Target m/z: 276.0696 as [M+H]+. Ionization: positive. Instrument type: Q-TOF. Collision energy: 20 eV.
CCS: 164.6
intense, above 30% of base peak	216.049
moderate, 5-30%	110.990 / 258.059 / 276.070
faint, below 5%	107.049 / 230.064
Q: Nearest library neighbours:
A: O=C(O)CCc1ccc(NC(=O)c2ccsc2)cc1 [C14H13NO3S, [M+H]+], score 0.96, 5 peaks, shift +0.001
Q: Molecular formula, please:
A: C14H13NO3S
Q: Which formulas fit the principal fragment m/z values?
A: 258.059 C14H12NO2S+, 216.049 C12H10NOS+, 110.990 C5H3OS+
Q: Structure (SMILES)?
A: C(Cc1ccc(NC(=O)c2cccs2)cc1)C(=O)O
